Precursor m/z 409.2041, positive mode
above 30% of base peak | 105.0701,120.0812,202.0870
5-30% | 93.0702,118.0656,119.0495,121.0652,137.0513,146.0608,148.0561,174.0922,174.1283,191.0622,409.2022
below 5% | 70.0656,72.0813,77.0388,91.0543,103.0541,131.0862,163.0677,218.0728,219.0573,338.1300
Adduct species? [M+H]+
Formula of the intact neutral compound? C23H25FN4O2
Resolved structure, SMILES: c1(F)ccc(-c2noc(CCC(=O)NCc3ccccc3CN3CCCC3)n2)cc1
Instrument: Bruker timsTOF Pro 2
Collision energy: 40 eV
CCS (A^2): 188.2
